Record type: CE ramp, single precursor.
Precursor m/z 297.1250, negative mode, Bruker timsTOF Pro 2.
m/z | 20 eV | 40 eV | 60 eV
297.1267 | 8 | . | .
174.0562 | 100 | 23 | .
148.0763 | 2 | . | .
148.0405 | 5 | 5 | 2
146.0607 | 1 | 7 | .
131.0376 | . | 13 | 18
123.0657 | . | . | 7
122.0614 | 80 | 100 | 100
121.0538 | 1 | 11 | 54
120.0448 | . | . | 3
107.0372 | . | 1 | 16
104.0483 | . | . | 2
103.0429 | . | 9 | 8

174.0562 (C10H8NO2-) rules the low-energy spectrum, and 122.0614 (C7H8NO-) rules the high-energy one.
ADDUCT	[M-H]-
FRAGMENTS	174.0562 C10H8NO2-, 131.0376 C8H5NO-, 122.0614 C7H8NO-, 121.0538 C7H7NO-, 107.0372 C6H5NO-
FORMULA	C17H18N2O3
SMILES	CC(=O)Nc1ccc(CC(=O)Nc2ccc(C)cc2O)cc1
NAME	2-(4-acetamidophenyl)-N-(2-hydroxy-4-methylphenyl)acetamide
